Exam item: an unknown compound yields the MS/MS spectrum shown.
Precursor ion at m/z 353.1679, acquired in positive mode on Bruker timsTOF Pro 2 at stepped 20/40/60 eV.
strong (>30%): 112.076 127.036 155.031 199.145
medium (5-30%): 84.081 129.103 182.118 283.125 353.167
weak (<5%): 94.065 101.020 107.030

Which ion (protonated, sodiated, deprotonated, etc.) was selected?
[M+H]+
What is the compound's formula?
C18H22F2N2O3
Structure, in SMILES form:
CCCC(=O)N1CCC(C(=O)NC2COc3cc(F)cc(F)c32)CC1
Name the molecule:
1-butanoyl-N-(4,6-difluoro-2,3-dihydro-1-benzofuran-3-yl)piperidine-4-carboxamide
